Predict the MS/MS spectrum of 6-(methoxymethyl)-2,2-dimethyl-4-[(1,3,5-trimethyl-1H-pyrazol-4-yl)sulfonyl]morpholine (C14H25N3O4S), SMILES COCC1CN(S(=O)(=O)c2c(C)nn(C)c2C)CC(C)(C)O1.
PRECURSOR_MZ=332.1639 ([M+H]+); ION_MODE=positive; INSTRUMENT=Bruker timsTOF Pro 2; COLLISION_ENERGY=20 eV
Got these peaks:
84.0817/131 <C5H10N+>
142.1230/105 <C8H16NO+>
157.0437/122 <C6H9N2OS+>
157.0652/75
158.1181/135 <C8H16NO2+>
159.1260/752 <C8H17NO2+>
173.0389/219
332.1644/1000 <C14H26N3O4S+>
